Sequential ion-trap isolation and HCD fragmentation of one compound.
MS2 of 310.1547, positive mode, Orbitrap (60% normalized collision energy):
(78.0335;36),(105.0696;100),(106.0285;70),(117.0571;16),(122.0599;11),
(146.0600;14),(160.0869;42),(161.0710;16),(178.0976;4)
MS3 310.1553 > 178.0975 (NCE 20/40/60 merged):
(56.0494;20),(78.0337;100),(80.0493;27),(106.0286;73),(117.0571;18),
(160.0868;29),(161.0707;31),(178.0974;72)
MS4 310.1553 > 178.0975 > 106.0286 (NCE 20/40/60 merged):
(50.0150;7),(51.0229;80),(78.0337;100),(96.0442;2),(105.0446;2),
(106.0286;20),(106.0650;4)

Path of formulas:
C18H20N3O2+ -(C9H8O)-> C9H12N3O+ -(C3H8N2)-> C6H4NO+
{"adduct": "[M+H]+", "formula": "C18H19N3O2", "smiles": "CC1=NN(C(=O)Cc2ccc(C)cc2)C(O)(c2cccnc2)C1"}
